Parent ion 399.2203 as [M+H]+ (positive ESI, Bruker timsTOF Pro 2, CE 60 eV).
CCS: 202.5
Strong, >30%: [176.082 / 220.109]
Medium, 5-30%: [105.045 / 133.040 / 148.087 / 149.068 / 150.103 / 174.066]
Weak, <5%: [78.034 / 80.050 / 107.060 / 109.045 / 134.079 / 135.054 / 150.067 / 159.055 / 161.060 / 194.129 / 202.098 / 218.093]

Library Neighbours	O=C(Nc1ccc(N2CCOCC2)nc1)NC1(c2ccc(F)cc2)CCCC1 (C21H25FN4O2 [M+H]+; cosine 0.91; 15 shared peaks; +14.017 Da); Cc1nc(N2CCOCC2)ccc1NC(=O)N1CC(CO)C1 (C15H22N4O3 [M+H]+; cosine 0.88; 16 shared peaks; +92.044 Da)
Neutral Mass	398.2118
Formula	C22H27FN4O2
Fragments	220.109 C11H14N3O2+; 176.082 C9H10N3O+; 148.087 C8H10N3+; 133.040 C7H5N2O+; 105.045 C6H5N2+
Groups	urea, benzene ring, pyridine, morpholine, aryl fluoride
Smiles	Cc1nc(N2CCOCC2)ccc1NC(=O)NC1(c2ccc(F)cc2)CCCC1
